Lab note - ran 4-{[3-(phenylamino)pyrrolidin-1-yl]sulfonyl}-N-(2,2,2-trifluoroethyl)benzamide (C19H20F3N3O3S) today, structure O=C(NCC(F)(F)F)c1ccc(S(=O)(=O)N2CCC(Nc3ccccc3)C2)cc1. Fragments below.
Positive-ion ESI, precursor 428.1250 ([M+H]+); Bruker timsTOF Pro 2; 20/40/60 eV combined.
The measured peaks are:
- 94.0659 / 7
- 103.0186 / 20
- 119.0730 / 6 (C8H9N+)
- 174.0534 / 7 (C8H7F3N+)
- 202.0485 / 25 (C9H7F3NO+)
- 266.0108 / 7 (C9H7F3NO3S+)
- 335.0688 / 15 (C13H14F3N2O3S+)
- 428.1274 / 100 (C19H21F3N3O3S+)
